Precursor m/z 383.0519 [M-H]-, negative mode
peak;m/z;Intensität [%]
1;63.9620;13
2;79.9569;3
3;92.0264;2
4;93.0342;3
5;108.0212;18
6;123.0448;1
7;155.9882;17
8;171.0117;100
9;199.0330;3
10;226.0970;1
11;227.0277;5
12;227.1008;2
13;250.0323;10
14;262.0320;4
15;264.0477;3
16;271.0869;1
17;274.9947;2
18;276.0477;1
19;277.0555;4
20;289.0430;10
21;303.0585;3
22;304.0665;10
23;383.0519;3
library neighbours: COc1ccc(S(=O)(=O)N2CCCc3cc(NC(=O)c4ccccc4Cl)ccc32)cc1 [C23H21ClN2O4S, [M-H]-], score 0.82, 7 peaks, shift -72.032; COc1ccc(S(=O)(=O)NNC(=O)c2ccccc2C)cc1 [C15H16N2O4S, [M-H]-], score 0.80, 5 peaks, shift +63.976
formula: C19H16N2O3S2
fragments: 171.0117 C7H7O3S-; 155.9882 C6H4O3S-; 63.9620 O2S-
groups: methoxy, aniline nitrogen, nitrile, sulfonamide, benzene ring, thiophene
smiles: COc1ccc(S(=O)(=O)Nc2cc(-c3csc(C#N)c3)ccc2C)cc1
instrument: Orbitrap ID-X
collision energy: NCE 45
